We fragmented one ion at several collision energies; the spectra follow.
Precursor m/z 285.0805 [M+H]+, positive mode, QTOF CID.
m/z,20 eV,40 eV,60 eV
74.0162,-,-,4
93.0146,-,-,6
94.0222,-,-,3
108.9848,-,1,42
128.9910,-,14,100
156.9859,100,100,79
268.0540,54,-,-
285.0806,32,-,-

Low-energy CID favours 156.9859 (C7H3ClFO+), whereas high-energy CID favours 128.9910 (C6H3ClF+).
Interpreted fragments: 268.0540 C13H12ClFNO2+, 156.9859 C7H3ClFO+, 128.9910 C6H3ClF+. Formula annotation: C13H14ClFN2O2. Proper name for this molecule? (3S,4S)-1-(4-chloro-2-fluorobenzoyl)-4-methylpyrrolidine-3-carboxamide. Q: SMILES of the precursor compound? CC1CN(C(=O)c2ccc(Cl)cc2F)CC1C(N)=O.
